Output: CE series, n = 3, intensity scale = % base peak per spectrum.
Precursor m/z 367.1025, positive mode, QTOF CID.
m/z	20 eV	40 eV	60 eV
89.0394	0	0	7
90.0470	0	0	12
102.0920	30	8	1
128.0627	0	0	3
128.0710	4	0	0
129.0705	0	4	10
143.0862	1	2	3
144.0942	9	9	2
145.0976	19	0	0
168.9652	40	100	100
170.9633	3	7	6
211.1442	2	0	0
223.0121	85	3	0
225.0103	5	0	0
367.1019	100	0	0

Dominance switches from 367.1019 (C17H24BrN2O2+) to 168.9652 (C7H6Br+) across the collision energy range.
1. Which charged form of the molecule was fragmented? [M+H]+
2. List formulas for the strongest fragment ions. 223.0121 C11H12Br+; 168.9652 C7H6Br+; 145.0976 C6H13N2O2+; 102.0920 C5H12NO+
3. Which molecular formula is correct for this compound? C17H23BrN2O2
4. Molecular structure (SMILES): CC1COCCN1C(=O)NC(c1ccc(Br)cc1)C1CCC1
